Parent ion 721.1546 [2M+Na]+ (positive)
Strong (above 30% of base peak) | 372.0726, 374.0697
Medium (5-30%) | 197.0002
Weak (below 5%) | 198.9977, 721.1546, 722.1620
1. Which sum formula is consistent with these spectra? C16H16ClN3O4
2. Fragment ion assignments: 197.0002 C9H6ClO3+
3. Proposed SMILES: Cc1nc(C2CCCN2C(=O)c2cc(Cl)c3c(c2)OCCO3)no1
4. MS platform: Bruker timsTOF Pro 2
5. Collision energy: stepped 20/40/60 eV
6. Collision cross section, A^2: 255.4
